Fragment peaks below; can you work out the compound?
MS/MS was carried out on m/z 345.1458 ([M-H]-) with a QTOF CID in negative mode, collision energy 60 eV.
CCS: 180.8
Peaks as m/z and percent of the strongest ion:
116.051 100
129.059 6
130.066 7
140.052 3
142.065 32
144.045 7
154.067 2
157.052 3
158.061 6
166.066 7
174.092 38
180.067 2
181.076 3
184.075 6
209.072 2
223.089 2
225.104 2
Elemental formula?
C18H22N2O5
Exam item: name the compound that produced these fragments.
2-{4-[1-(2-methoxyethyl)-1H-indole-3-carbonyl]morpholin-2-yl}acetic acid
Best-matching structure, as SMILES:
COCCn1cc(C(=O)N2CCOC(CC(=O)O)C2)c2ccccc21
